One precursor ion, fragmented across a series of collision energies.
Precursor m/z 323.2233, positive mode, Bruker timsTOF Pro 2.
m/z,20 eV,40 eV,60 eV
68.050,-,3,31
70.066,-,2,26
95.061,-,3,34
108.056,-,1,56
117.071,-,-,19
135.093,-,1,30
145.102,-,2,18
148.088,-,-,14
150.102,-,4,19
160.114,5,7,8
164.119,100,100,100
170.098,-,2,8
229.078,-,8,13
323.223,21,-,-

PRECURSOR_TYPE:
[M+H]+
Top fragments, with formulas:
164.119 C9H14N3+, 150.102 C8H12N3+, 148.088 C8H10N3+, 145.102 C11H13+, 117.071 C9H9+, 108.056 C5H6N3+, 95.061 C5H7N2+, 70.066 C4H8N+
Which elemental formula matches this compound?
C20H26N4
Resolved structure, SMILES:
c1ccc2c(c1)CCCCC2NCc1cnc(N2CCCC2)nc1
